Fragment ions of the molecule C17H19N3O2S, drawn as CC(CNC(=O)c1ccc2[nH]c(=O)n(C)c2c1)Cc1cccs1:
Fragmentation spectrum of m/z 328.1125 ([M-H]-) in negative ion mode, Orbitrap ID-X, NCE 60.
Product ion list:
```text
> 41.9981 14 CNO-,
> 132.0324 63 C7H4N2O-,
> 135.0195 4,
> 146.0480 62 C8H6N2O-,
> 147.0558 100 C8H7N2O-,
> 149.0350 21,
> 162.0428 4 C8H6N2O2-,
> 173.0714 7,
> 202.0616 22 C10H8N3O2-,
> 230.0928 10 C12H12N3O2-,
> 313.0887 4 C16H15N3O2S-
```
